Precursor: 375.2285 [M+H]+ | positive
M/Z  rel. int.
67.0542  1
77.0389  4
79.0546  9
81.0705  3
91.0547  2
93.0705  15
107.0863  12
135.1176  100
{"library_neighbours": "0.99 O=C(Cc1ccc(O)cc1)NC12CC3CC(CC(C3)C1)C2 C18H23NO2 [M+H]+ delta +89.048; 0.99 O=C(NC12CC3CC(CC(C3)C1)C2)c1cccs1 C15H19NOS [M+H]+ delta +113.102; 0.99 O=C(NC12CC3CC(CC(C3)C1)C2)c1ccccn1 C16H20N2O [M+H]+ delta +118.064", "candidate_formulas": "C21H30N2O4 (+1.8 ppm), C18H34ClF3O2 (+3.4 ppm), C16H30F4N2O3 (+5.3 ppm), C13H31FN4O7 (+9.5 ppm); 42 CHNOPSFCl formulas within 10 ppm", "formula": "C21H30N2O4", "fragments": "135.1176 C10H15+, 107.0863 C8H11+, 93.0705 C7H9+, 81.0705 C6H9+, 79.0546 C6H7+", "smiles": "O=C(N1CCN(C(=O)C2(C(=O)O)CCC2)CC1)C12CC3CC(CC(C3)C1)C2", "instrument": "Bruker timsTOF Pro 2", "collision_energy": "60 eV", "ccs": "190.9"}
